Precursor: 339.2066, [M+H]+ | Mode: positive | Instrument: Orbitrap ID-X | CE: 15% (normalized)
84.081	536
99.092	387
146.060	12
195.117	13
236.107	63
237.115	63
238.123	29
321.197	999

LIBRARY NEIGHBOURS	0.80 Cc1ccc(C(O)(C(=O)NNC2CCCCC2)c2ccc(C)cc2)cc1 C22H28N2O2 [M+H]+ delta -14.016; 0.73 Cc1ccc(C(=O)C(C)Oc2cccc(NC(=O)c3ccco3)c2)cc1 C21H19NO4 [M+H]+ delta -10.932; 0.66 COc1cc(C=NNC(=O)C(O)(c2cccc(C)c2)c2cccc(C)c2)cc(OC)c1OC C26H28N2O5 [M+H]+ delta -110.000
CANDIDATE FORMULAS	C21H26N2O2 (-0.3 ppm), C13H30N4O4S (+1.6 ppm), C18H27FN2O3 (-3.7 ppm); 13 CHNOPSFCl formulas within 5 ppm
FORMULA	C21H26N2O2
PRECURSOR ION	C21H27N2O2+
SMILES	Cc1cccc(C(O)(C(=O)NN2CCCCC2)c2cccc(C)c2)c1
